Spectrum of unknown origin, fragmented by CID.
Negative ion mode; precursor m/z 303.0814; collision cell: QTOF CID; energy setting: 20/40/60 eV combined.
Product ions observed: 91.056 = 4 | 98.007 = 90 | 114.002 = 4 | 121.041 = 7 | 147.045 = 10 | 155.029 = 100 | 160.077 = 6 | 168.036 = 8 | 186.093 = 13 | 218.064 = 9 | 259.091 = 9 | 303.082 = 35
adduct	[M-H]-
formula	C15H16N2O3S
groups	carboxylic acid; amide; benzene ring
smiles	Cc1nscc1C(=O)N(C)C(Cc1ccccc1)C(=O)O
